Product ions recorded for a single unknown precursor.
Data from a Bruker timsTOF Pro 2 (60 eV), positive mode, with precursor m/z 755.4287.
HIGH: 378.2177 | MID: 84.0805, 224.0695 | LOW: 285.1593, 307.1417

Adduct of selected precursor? [2M+H]+. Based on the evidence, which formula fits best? C23H27N3O2. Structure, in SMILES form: O=C(Nc1ccccc1)c1cccc(C(=O)N2CCC(CN3CCCC3)C2)c1.
